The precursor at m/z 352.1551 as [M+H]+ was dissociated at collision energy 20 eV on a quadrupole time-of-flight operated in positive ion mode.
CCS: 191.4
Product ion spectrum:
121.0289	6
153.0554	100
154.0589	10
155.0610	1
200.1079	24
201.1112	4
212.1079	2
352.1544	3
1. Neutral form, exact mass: 351.1471
2. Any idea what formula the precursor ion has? C21H22NO4+
3. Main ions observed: 200.1079 C13H14NO+, 153.0554 C8H9O3+, 121.0289 C7H5O2+
4. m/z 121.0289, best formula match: C7H5O2+
5. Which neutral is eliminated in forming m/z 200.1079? C8H8O3
6. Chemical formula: C21H21NO4
7. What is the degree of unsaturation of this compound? 12
8. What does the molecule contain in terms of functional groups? ester; amide; methoxy; benzene ring; furan
9. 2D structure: COC(=O)c1cc(CN(C)C(=O)Cc2ccc3ccccc3c2)oc1C
10. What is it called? methyl 2-methyl-5-{[N-methyl-2-(naphthalen-2-yl)acetamido]methyl}furan-3-carboxylate
